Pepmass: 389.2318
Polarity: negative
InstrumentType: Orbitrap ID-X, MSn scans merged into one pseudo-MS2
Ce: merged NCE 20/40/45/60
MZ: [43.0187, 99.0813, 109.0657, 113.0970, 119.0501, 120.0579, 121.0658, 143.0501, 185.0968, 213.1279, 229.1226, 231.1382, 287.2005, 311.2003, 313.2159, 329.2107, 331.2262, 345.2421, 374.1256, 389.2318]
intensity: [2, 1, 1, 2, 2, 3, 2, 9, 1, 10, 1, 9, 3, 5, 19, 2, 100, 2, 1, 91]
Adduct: [M-H]-
Formula: C23H34O5
Smiles: CCCCCC(O)CCC1C(O)CC2Cc3c(cccc3OCC(=O)O)CC21
Name: Treprostinil
